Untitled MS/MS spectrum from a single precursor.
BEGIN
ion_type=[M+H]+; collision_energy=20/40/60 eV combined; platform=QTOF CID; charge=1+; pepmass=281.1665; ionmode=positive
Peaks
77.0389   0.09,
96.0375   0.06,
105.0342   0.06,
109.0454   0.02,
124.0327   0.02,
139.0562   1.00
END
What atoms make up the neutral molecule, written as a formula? C15H21FN2O2. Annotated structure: COc1ccc(CNC2(C(N)=O)CCCCC2)cc1F.
